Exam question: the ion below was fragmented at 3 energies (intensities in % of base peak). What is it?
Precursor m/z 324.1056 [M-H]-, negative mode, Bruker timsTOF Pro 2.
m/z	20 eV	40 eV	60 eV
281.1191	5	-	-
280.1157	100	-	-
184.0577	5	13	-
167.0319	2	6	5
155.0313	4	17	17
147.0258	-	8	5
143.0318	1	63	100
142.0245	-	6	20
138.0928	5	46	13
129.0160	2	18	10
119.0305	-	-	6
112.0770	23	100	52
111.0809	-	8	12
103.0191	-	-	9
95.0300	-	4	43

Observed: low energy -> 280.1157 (C15H16F2NO2-) base peak; high energy -> 143.0318 (C7H5F2O-) base peak.
Fragments	280.1157 C15H16F2NO2-, 184.0577 C9H8F2NO-, 155.0313 C8H5F2O-, 143.0318 C7H5F2O-, 142.0245 C7H4F2O-, 138.0928 C8H12NO-, 129.0160 C6H3F2O-, 112.0770 C6H10NO-
Formula	C16H17F2NO4
Smiles	O=C(O)C1(C(=O)NC2COc3c(F)cc(F)cc3C2)CCCC1
